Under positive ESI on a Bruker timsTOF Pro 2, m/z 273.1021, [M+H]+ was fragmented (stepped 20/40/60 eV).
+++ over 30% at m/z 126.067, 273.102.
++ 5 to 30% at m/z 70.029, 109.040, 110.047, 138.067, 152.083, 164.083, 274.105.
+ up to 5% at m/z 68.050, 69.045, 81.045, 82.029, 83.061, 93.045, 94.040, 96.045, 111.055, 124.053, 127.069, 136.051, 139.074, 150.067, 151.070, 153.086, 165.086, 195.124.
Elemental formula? C10H16N4O3S. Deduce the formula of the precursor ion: C10H17N4O3S+. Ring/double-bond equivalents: 5. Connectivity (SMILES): COc1ccnc(N2CCN(S(C)(=O)=O)CC2)n1.
